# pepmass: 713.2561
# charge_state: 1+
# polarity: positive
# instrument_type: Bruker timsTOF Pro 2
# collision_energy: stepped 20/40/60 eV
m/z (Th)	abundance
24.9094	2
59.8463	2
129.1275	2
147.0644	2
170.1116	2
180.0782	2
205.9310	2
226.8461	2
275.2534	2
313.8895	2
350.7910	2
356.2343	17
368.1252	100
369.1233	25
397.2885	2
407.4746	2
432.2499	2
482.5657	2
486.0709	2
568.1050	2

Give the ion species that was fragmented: [2M+Na]+
Composition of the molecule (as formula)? C17H19N3O5
What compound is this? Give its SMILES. c1c(C(=O)O)nn(-c2ccccc2)c1C(=O)N1CCOC(COC)C1
